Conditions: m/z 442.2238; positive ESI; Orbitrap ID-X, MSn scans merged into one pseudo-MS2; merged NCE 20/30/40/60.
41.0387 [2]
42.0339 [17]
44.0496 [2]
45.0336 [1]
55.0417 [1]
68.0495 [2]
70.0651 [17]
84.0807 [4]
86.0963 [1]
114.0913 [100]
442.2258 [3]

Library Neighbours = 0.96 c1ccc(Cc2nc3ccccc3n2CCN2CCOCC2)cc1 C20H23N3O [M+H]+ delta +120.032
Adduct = [M+H]+
Candidate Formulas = C26H27N5O2 (+0.1 ppm), C21H28ClN9 (+2.0 ppm), C17H33ClFN5O5 (+2.5 ppm), C22H36Cl2F3N (-2.6 ppm), C17H34Cl2FN7O (-4.7 ppm); 52 CHNOPSFCl formulas within 5 ppm
Formula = C26H27N5O2
Fragments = 114.0913 C6H12NO+, 84.0807 C5H10N+, 70.0651 C4H8N+, 42.0339 C2H4N+
Class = Organoheterocyclic compounds / Quinolines and derivatives
Smiles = c1ccc(-c2nn3c(c2-c2ccnc4cc(OCCN5CCOCC5)ccc24)CCC3)nc1
